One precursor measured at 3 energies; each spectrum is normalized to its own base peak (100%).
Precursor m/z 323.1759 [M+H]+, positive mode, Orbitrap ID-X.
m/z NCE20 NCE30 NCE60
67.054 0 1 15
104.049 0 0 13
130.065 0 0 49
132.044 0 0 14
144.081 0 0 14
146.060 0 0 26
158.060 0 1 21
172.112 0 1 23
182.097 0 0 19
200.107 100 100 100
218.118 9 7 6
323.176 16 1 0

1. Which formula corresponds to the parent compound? C20H22N2O2
2. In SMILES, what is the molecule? C1CCCCC1=Nc1ccccc1C(=O)Nc1ccccc1OC
3. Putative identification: 2-(cyclohexylideneamino)-N-(2-methoxyphenyl)benzamide
